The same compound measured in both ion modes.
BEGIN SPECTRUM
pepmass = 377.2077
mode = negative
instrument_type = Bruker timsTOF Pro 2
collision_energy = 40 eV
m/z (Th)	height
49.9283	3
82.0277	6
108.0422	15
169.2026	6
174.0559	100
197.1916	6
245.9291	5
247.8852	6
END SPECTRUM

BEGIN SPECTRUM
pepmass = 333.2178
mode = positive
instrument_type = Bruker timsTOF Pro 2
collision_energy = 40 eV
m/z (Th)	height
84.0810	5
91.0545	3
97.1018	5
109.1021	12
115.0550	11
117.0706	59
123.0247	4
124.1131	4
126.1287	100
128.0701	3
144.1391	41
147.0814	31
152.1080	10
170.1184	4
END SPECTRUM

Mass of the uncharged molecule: 332.2095 from 377.2077 as [M+HCOO]-, 332.2105 from 333.2178 as [M+H]+.
Q: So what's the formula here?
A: C19H28N2O3
Q: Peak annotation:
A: from the [M+H]+ precursor, 147.0814 C10H11O+, 144.1391 C8H18NO+, 126.1287 C8H16N+, 117.0706 C9H9+, 109.1021 C8H13+
Q: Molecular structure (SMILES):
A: CC1(C)CC(O)CCN(C(=O)NCc2cccc3c2CCOC3)C1
Q: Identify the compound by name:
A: N-[(3,4-dihydro-1H-2-benzopyran-5-yl)methyl]-5-hydroxy-3,3-dimethylazepane-1-carboxamide
